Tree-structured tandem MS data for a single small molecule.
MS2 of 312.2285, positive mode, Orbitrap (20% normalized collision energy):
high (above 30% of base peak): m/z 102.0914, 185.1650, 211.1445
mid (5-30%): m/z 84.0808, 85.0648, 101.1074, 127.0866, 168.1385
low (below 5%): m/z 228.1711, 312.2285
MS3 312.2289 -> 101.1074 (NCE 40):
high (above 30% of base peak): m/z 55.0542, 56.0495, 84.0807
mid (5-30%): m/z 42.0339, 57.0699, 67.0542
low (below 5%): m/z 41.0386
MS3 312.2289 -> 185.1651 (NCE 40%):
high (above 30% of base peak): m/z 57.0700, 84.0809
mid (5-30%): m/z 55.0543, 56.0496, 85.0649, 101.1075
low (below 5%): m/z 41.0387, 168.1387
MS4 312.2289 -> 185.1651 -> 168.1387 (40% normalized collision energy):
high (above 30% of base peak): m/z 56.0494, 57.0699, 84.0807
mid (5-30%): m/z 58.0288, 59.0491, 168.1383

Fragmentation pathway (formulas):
C16H30N3O3+ -(C11H17NO3)-> C5H13N2+
C16H30N3O3+ -(C6H9NO2)-> C10H21N2O+ -(H3N)-> C10H18NO+
Adduct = [M+H]+
Formula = C16H29N3O3
Smiles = CC(C)CC(=O)N1CCC(NC(=O)NC2CCOCC2)CC1
